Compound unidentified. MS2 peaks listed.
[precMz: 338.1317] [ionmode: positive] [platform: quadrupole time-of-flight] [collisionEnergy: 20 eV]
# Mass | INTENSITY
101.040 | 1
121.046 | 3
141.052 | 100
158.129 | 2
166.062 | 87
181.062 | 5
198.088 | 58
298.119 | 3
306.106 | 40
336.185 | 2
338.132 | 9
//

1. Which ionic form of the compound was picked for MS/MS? [M+H]+
2. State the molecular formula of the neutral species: C16H17F2N3O3
3. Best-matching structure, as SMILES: COCCn1nc(C(=O)NC(C)c2cc(F)ccc2F)ccc1=O
